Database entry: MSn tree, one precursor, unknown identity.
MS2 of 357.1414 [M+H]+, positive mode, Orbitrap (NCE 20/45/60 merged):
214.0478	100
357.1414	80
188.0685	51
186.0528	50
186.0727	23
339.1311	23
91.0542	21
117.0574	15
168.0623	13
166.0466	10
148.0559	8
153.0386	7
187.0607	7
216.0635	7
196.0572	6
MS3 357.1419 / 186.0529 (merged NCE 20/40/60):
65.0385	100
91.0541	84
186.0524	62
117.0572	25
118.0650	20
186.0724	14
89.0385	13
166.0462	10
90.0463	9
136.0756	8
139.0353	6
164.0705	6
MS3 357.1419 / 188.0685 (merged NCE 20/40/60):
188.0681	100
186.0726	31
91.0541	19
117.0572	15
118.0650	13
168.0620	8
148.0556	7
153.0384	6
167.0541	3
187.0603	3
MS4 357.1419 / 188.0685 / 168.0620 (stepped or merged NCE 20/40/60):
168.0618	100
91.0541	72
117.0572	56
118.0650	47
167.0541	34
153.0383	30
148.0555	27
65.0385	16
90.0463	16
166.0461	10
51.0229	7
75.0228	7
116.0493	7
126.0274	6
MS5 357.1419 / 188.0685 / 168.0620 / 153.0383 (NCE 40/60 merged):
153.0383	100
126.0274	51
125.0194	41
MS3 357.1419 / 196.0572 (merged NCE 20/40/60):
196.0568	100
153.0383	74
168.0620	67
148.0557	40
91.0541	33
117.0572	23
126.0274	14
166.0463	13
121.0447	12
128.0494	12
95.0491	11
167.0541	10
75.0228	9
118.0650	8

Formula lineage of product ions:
C17H20F3N2O3+, minus C8H13NO3 gives C9H7F3N+
C17H20F3N2O3+, minus C8H11NO3 gives C9H9F3N+, minus FH gives C9H8F2N+, minus CH3 gives C8H5F2N+
C17H20F3N2O3+, minus C7H12FNO2 gives C10H8F2NO+
Deduce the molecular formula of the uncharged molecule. C17H19F3N2O3. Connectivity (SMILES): FC(F)(F)c1cc(C(=O)N2CCCC(CC(=O)O)C2)cc(C2CC2)n1.
